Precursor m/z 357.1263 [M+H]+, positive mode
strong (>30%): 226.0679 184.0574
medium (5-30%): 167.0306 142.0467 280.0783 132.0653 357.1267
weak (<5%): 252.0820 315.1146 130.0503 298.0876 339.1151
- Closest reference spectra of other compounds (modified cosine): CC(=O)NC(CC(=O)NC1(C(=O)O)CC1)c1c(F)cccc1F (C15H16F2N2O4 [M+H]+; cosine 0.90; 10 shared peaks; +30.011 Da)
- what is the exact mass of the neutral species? 356.1184
- What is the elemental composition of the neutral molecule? C16H18F2N2O5
- Output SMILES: CC(=O)NC(CC(=O)N1CCOCC1C(=O)O)c1c(F)cccc1F
- Title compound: 4-[3-(2,6-difluorophenyl)-3-acetamidopropanoyl]morpholine-3-carboxylic acid
- Which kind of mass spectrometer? Bruker timsTOF Pro 2
- Collision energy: 20 eV
- Collision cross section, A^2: 179.3
